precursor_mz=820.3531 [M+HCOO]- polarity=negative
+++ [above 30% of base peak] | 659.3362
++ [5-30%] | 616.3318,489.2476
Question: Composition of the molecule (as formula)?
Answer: C40H53N7O5S2
Question: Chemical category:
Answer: Organic acids and derivatives > Carboxylic acids and derivatives > Amino acids, peptides, and analogues
Question: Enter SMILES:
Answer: CC(C)c1nc(CN(C)C(=O)NC(CCN2CCOCC2)C(=O)NC(CCC(Cc2ccccc2)NC(=O)OCc2cncs2)Cc2ccccc2)cs1
Question: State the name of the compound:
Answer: Cobicistat
Question: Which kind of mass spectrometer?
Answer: Orbitrap ID-X
Question: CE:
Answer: 15% (normalized)
